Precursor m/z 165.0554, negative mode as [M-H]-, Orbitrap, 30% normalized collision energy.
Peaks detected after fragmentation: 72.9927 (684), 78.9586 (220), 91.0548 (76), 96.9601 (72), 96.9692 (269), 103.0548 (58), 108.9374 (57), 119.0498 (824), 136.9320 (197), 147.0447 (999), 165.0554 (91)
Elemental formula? C9H10O3. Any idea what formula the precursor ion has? C9H9O3-. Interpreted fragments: 147.0447 C9H7O2-, 119.0498 C8H7O-, 103.0548 C8H7-, 91.0548 C7H7-, 72.9927 C2HO3-. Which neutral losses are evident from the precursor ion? H2O (water) to 147.0447, CH2O2 (formic acid (or H2O + CO)) to 119.0498, C7H8 (toluene) to 72.9927. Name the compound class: Phenylpropanoids and polyketides / Phenylpropanoic acids. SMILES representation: O=C(O)C(O)Cc1ccccc1. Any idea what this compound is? DL-3-Phenyllactic acid. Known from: Grosmannia huntii, Grosmannia crassivaginata.
